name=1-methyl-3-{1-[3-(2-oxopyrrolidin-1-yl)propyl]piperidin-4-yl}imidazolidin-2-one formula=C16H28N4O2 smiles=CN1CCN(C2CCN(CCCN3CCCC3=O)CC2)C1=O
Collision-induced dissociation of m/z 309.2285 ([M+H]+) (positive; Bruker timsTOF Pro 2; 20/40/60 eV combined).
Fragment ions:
BIG PEAKS: 309.229, 126.092, 98.060 | MID-SIZE PEAKS: 70.065 | SMALL PEAKS: 139.087, 69.034, 98.097, 167.118
CCS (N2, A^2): 173.2
